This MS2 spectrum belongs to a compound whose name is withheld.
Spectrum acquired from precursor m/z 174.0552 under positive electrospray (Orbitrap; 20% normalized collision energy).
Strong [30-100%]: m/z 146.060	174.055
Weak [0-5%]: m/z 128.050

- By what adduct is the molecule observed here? [M+H]+
- Annotated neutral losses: CO (carbon monoxide) to 146.060
- Neutral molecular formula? C10H7NO2
- What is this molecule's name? Isoquinoline-1-carboxylic acid
- 2D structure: O=C(O)c1nccc2ccccc12
